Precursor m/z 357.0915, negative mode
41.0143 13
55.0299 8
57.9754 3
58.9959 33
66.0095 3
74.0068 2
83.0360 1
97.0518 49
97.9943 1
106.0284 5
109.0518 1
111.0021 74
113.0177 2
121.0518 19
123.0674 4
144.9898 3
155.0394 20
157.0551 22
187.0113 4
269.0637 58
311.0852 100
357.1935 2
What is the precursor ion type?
[M+HCOO]-
Which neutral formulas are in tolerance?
C9H17F5N2O2S (+0.7 ppm), C10H16N8S2 (-2.0 ppm), C12H17ClN6S (+2.9 ppm), C8H16F4N2O6 (-3.7 ppm), C11H19Cl2FN4O (+4.2 ppm); 26 CHNOPSFCl formulas within 5 ppm
Anyone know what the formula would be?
C10H16N8S2
Any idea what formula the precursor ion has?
C11H17N8O2S2-
Unsaturation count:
7
So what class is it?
Organoheterocyclic compounds > Azoles > Thiazoles
Give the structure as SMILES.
N(=C(N)N)c1nc(CSCCNC(=NC)NC#N)cs1
Identity:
Tiotidine
Which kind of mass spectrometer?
Orbitrap ID-X, MSn scans merged into one pseudo-MS2
CE:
stepped or merged NCE 15/20/40/60
